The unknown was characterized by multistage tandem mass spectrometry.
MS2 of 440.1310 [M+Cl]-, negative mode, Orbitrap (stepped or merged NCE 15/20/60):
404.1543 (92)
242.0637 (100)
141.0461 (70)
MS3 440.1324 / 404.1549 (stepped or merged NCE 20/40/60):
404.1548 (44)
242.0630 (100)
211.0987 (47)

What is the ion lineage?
C22H23ClN5OS-, minus ClH gives C22H22N5OS-
Q: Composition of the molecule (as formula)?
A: C22H23N5OS
Q: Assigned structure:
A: n1nc(-c2c[nH]c3ccccc23)n(CC)c1SCC(=O)NCCc1ccccc1
